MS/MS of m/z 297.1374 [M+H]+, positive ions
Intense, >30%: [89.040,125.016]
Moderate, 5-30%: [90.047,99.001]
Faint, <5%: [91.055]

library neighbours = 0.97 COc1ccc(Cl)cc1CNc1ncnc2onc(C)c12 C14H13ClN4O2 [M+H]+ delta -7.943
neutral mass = 296.1292
candidate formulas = C15H21ClN2O2 (+3.3 ppm), C10H21FN4O3S (-5.8 ppm), C11H19F3N4S (+6.3 ppm), C13H25FO2S2 (+7.2 ppm), C16H16N4O2 (+9.4 ppm); 28 CHNOPSFCl formulas within 10 ppm
formula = C15H21ClN2O2
smiles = C1CC(NCc2c(Cl)cccc2OC)CCN1C(C)=O
name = 1-(4-{[(2-chloro-6-methoxyphenyl)methyl]amino}piperidin-1-yl)ethan-1-one
instrument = Bruker timsTOF Pro 2
collision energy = 60 eV
ccs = 165.6
